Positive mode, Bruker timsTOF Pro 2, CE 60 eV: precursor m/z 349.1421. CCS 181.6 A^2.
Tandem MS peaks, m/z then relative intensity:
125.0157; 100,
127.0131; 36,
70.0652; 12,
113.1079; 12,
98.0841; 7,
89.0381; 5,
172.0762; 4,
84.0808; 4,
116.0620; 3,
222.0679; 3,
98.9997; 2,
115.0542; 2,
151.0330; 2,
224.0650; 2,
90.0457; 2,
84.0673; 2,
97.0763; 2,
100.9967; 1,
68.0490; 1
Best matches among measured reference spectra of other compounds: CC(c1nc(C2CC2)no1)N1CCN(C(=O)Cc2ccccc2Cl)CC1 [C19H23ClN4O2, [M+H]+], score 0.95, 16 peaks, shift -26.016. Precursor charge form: [M+H]+. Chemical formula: C17H21ClN4O2. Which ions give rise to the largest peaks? 125.0157 C7H6Cl+; 113.1079 C6H13N2+; 98.0841 C5H10N2+; 89.0381 C7H5+; 70.0652 C4H8N+. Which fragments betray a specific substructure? 125.0157 = chlorobenzyl. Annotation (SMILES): Cc1noc(C(C)N2CCN(C(=O)Cc3ccccc3Cl)CC2)n1.
